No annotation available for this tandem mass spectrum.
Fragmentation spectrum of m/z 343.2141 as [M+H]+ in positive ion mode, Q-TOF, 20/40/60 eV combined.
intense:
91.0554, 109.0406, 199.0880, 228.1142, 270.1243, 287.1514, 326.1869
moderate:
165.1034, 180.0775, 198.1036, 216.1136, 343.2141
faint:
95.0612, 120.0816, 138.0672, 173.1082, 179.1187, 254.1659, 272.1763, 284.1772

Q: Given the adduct [M+H]+, what is the neutral mass? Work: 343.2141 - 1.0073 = 342.2068 Da.
For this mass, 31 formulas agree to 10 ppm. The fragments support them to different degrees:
C19H26N4O2 +3.6 ppm, 100%
C14H27ClN8 +6.1 ppm, 94%
C12H23FN10O +8.2 ppm, 90%
In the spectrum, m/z 254.1659 is attributed to C16H20N3+ from C19H26N4O2, which C14H27ClN8 cannot reproduce.
C19H26N4O2 was retained as the molecular formula: +3.6 ppm, RDBE 9, best fragment agreement.
Given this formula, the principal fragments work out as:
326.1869 C19H24N3O2+, loss of ammonia (H3N)
270.1243 C15H16N3O2+, loss of C4H11N
228.1142 C13H14N3O+, loss of C6H13NO
109.0406 C5H5N2O+, loss of C14H22N2O
91.0554 C7H7+, loss of C12H20N4O2; benzyl/tropylium
Suggested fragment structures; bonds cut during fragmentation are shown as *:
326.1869 *C(=O)CCN(Cc1ccccc1)C(=O)c1cc(C)n(C(C)(C)C)n1
270.1243 *C(=O)CCN(Cc1ccccc1)C(=O)c1cc(C)n(*)n1
228.1142 *CN(Cc1ccccc1)C(=O)c1cc(C)n(*)n1
109.0406 *C(=O)c1cc(C)n(*)n1
Answer: C19H26N4O2, Cc1cc(C(=O)N(CCC(N)=O)Cc2ccccc2)nn1C(C)(C)C
